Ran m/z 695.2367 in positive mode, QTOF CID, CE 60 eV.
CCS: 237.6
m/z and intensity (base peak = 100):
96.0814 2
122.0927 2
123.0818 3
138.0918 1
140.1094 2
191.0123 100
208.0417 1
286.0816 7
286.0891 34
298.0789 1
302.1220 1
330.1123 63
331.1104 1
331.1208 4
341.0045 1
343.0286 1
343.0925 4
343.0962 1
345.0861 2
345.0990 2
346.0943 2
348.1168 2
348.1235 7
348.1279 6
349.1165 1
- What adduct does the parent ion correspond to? [2M+H]+
- Formula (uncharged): C16H17F4NO3
- SMILES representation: O=C(O)CC1CCCN(C(=O)c2cc(F)cc(C(F)(F)F)c2)CC1
